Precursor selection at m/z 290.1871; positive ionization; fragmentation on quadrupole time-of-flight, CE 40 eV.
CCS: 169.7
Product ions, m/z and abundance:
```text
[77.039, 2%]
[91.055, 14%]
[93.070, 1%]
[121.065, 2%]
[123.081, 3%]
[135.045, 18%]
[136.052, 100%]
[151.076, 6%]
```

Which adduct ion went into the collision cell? [M+H]+. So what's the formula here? C16H23N3O2. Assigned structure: COc1cccc(CNC(C)Cn2cc(C)cn2)c1OC. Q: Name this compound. [(2,3-dimethoxyphenyl)methyl][1-(4-methyl-1H-pyrazol-1-yl)propan-2-yl]amine.
